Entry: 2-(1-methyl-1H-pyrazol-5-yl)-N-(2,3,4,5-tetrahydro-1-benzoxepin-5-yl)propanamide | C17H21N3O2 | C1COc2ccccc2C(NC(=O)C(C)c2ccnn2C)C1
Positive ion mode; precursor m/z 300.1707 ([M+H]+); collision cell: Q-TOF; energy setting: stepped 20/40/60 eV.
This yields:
# mass	rel. int.	ion
147.081	100	C10H11O+
109.077	43	C6H9N2+
300.172	27	C17H22N3O2+
91.055	27	C7H7+
154.098	19	C7H12N3O+
107.050	10	C7H7O+
119.086	9	C9H11+
132.058	6	C7H6N3+
